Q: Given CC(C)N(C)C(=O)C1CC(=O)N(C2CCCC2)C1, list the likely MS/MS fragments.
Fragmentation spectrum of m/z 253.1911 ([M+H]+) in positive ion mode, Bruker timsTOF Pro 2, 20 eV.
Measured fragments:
moderate (5–30 %):
143.0827 [C6H11N2O2+]	114.0557 [C5H8NO2+]
intense (> 30 %):
98.0970 [C6H12N+]	156.1027 [C8H14NO2+]	185.1292 [C9H17N2O2+]	253.1920 [C14H25N2O2+]
